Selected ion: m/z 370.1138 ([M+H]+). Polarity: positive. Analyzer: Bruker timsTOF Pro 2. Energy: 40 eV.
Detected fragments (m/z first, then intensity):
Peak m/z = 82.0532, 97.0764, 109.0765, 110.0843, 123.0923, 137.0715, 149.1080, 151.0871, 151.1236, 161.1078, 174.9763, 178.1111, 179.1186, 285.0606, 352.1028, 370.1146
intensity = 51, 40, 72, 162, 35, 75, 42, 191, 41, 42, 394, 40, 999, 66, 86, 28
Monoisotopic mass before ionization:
369.1056
State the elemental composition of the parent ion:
C17H19ClF2N3O2+
Key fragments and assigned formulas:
352.1028 C17H17ClF2N3O+; 174.9763 C7H2ClF2O+; 151.0871 C8H11N2O+; 137.0715 C7H9N2O+; 110.0843 C6H10N2+
What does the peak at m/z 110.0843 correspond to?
C6H10N2+
Neutral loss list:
H2O (water) to 352.1028
Formula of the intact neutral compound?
C17H18ClF2N3O2
Sum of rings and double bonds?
9
Which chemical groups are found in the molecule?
amide, benzene ring, imidazole, aryl fluoride, aryl chloride
Tentative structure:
CCn1ccnc1C1OCCCC1NC(=O)c1cc(F)c(F)cc1Cl
